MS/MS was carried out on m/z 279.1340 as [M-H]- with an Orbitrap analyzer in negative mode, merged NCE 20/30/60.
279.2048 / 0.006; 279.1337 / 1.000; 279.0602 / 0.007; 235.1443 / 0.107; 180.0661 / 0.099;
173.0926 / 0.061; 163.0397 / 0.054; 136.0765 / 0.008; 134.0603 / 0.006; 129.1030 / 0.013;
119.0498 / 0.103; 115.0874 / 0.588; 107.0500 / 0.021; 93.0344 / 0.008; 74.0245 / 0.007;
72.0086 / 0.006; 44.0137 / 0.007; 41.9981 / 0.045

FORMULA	C14H20N2O4
FRAGMENTS	235.1443 C13H19N2O2-, 119.0498 C8H7O-, 115.0874 C5H11N2O-
CLASS	Carboxylic acids and derivatives / Amino acids, peptides, and analogues
SMILES	CC(C)C(N)C(=O)NC(Cc1ccc(O)cc1)C(=O)O
NAME	Val-Tyr
